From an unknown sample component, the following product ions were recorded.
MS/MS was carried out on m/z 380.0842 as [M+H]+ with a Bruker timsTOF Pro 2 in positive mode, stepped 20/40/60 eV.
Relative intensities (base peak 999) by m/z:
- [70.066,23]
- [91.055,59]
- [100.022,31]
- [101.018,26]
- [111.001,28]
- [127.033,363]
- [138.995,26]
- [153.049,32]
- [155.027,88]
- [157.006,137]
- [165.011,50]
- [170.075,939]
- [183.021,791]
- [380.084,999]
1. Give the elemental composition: C17H18ClN3O3S
2. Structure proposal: O=C(Cc1cc(Cl)c2c(c1)OCCO2)N1CCN(c2nccs2)CC1
